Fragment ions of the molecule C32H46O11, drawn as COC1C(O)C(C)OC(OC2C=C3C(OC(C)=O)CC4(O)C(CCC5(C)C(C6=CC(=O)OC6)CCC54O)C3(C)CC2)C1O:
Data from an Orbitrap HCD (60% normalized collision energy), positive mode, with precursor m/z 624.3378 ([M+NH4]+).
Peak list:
tall (> 30 %)	85.028 [C4H5O2+], 85.065 [C5H9O+], 87.044 [C4H7O2+], 119.085 [C9H11+]
medium (5–30 %)	55.054 [C4H7+], 83.049 [C5H7O+], 111.044 [C6H7O2+], 173.097 [C12H13O+]
